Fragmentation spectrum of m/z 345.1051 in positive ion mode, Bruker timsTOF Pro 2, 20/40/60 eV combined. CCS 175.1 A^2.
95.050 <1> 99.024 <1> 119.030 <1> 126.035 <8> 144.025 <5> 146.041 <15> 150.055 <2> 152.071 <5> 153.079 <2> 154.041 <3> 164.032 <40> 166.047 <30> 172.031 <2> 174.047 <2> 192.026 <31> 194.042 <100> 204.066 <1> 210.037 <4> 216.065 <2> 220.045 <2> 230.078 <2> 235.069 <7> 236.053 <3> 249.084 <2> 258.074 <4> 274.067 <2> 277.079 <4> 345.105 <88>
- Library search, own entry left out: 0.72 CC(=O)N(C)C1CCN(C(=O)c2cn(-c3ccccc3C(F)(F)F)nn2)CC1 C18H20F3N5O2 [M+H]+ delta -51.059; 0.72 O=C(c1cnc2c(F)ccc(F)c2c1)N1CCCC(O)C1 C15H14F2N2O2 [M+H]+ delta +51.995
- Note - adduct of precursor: [M+H]+
- MONOISOTOPIC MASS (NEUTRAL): 344.0972
- Which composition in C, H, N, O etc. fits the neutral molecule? C18H14F2N2O3
- Connectivity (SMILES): c1(F)ccc(F)c2ncc(C(=O)N3CCOC(c4ccco4)C3)cc12
